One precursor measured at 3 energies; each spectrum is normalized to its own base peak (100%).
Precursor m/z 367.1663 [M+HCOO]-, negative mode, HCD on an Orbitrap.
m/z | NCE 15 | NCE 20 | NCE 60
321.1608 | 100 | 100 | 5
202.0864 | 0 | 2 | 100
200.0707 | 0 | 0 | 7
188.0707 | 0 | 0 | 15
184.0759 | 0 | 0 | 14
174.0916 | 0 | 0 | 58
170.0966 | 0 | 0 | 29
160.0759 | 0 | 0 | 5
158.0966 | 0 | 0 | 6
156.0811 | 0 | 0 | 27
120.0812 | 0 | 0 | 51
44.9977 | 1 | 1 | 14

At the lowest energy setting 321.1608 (C20H21N2O2-) is the base peak; at the highest, 202.0864 (C12H12NO2-) is.
1. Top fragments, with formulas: 321.1608 C20H21N2O2-; 202.0864 C12H12NO2-; 188.0707 C11H10NO2-; 184.0759 C12H10NO-; 174.0916 C11H12NO-; 170.0966 C12H12N-; 156.0811 C11H10N-; 120.0812 C8H10N-
2. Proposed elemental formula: C20H22N2O2
3. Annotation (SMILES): Cc1cccc(C)c1NC(=O)C1CC(=O)N(Cc2ccccc2)C1
